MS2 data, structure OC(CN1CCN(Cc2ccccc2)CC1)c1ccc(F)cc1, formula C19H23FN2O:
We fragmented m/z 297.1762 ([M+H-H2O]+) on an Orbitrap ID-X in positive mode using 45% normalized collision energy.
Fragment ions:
mz,intensity,formula
91.054,100,C7H7+
97.076,27,C5H9N2+
123.060,39,C8H8F+
164.087,18,C10H11FN+
178.103,10,C11H13FN+
206.122,13,C12H15FN2+
207.033,83,
216.039,33,
